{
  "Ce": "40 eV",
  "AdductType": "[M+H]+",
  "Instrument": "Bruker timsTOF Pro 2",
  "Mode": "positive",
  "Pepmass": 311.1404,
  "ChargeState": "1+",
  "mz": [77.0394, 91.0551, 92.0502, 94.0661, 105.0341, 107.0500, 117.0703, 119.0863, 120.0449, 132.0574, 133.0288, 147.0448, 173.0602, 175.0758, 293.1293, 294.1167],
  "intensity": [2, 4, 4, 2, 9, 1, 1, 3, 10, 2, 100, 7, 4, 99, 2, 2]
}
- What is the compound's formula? C18H18N2O3
- Which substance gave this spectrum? N-(3-carbamoylphenyl)-2,3-dimethyl-2,3-dihydro-1-benzofuran-7-carboxamide
- Give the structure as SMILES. CC1Oc2c(C(=O)Nc3cccc(C(N)=O)c3)cccc2C1C
